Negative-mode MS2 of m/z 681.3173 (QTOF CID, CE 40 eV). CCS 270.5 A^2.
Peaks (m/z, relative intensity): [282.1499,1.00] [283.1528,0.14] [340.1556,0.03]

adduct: [2M-H]-
neutral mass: 341.1627
formula: C20H23NO4
fragments: 340.1556 C20H22NO4-, 282.1499 C18H20NO2-
smiles: CCc1cccc(C)c1NC(=O)c1cc(C)c(OCC(=O)O)c(C)c1
